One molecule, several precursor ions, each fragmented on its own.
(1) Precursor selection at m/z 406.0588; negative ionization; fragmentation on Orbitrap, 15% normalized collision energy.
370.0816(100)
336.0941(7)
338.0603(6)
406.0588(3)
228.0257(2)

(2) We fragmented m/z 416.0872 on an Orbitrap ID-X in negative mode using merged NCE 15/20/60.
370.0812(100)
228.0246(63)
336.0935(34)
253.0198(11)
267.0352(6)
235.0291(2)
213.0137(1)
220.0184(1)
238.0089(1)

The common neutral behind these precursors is 371.0894 from 406.0588 as [M+Cl]-, 371.0890 from 416.0872 as [M+HCOO]-.
Formula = C14H15F6N3S
Fragments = from the [M+HCOO]- precursor, 370.0812 C14H14F6N3S-
Smiles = FC(F)(F)c1cc(NC(=S)NCC2CCCN2)cc(C(F)(F)F)c1
